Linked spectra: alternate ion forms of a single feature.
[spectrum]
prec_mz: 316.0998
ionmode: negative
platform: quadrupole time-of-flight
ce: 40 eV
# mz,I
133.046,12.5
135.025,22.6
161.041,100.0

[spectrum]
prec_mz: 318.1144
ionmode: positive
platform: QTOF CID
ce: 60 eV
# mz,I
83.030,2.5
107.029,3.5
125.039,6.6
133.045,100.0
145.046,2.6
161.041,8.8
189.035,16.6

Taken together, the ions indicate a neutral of 317.1071 from 316.0998 as [M-H]-; 317.1071 from 318.1144 as [M+H]+.
FORMULA: C17H16FNO4
FRAGMENTS: from the [M+H]+ precursor, 189.035 C11H6FO2+; 161.041 C10H6FO+; 133.045 C9H6F+; 125.039 C10H5+
SMILES: O=C(O)C1CCCN(C(=O)c2occc2-c2ccc(F)cc2)C1
